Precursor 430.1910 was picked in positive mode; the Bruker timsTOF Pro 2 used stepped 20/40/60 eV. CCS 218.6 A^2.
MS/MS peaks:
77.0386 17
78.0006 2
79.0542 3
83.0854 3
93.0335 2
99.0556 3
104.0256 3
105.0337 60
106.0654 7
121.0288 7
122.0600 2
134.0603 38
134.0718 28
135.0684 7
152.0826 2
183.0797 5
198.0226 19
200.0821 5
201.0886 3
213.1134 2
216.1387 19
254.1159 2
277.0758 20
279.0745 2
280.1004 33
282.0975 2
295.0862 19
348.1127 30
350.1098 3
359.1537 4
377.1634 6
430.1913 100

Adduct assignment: [M+H]+
Identify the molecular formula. C21H27N5O3S
Give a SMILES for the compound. Cc1cc(NC(=O)c2ccc(S(=O)(=O)N(C)C3CCCCC3)cc2)n(CCC#N)n1
